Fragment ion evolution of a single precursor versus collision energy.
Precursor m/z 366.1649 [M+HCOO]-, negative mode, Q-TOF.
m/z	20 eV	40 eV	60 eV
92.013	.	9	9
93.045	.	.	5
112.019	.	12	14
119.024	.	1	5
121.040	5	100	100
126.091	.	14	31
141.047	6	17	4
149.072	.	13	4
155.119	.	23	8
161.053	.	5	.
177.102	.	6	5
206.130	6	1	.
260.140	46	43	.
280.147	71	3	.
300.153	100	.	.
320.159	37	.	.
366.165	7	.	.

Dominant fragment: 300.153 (C14H20F2N3O2-) at low energy, 121.040 (C6H5N2O-) at high energy.
Major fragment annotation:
320.159 C14H21F3N3O2-, 300.153 C14H20F2N3O2-, 280.147 C14H19FN3O2-, 260.140 C14H18N3O2-, 155.119 C8H15N2O-, 149.072 C8H9N2O-, 141.047 C6H6FN2O-, 126.091 C7H12NO-
Predicted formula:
C14H22F3N3O2
Predicted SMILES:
FC(F)(F)C1CN(CCC(=O)NC2CCCC2)CC1C(N)=O
